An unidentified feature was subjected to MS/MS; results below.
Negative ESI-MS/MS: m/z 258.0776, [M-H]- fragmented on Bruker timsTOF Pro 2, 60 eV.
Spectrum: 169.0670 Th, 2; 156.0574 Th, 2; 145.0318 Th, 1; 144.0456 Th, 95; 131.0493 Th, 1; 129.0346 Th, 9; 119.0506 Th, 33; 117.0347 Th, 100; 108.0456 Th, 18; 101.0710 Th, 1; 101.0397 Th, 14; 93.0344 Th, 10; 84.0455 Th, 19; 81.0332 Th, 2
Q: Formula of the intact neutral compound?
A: C14H13NO4
Q: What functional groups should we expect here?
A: carboxylic acid; amide; benzene ring; furan
Q: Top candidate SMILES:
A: O=C(O)C1(C(=O)NCc2cc3ccccc3o2)CC1
Q: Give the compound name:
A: 1-{[(1-benzofuran-2-yl)methyl]carbamoyl}cyclopropane-1-carboxylic acid
